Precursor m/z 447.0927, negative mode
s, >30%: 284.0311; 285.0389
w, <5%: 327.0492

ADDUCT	[M-H]-
NEUTRAL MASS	448.1006
FORMULA	C21H20O11
CLASS	Flavonoids / Flavonoid glycosides
NP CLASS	Shikimates and Phenylpropanoids; Flavonoids
SMILES	O=c1cc(-c2ccc(O)c(O)c2)oc2cc(OC3OC(CO)C(O)C(O)C3O)cc(O)c12
NAME	Cynaroside
REPORTED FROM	Cynara cardunculus, Olea europaea, among others
INSTRUMENT	Orbitrap ID-X
COLLISION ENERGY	NCE 45
